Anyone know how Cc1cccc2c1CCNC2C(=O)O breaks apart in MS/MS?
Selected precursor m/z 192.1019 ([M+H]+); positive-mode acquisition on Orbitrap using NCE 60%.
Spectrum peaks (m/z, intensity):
91.0540: 17 <C7H7+> | 103.0540: 2 <C8H7+> | 105.0696: 3 <C8H9+> | 115.0540: 3 <C9H7+> | 117.0697: 11 <C9H9+> | 119.0853: 54 <C9H11+> | 128.0618: 4 <C10H8+> | 129.0697: 9 <C10H9+> | 130.0650: 14 <C9H8N+> | 131.0728: 52 <C9H9N+> | 144.0807: 2 <C10H10N+> | 146.0962: 100 <C10H12N+>
